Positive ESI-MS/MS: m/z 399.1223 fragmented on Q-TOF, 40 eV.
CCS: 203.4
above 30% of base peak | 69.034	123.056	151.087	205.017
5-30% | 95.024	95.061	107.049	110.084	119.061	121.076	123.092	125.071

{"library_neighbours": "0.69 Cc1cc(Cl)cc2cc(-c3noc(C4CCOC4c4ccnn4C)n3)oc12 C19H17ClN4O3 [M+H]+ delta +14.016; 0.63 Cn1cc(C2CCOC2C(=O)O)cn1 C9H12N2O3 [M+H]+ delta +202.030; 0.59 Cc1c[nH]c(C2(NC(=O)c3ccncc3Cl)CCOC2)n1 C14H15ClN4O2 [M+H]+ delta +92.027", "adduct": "[M+H]+", "candidate_formulas": "C20H19ClN4O3 (+1.1 ppm), C10H25ClF2N6O2S2 (+3.3 ppm), C12H23ClF4N4O2S (-4.1 ppm); 186 CHNOPSFCl formulas within 10 ppm", "formula": "C20H19ClN4O3", "fragments": "205.017 C10H6ClN2O+; 151.087 C8H11N2O+; 123.092 C7H11N2+; 123.056 C6H7N2O+; 69.034 C4H5O+", "rdbe": "13", "groups": "benzene ring, furan, pyrazole, aryl chloride", "smiles": "c1c(Cl)cc2cc(-c3noc(C4CCOC4c4ccnn4CC)n3)oc2c1C"}
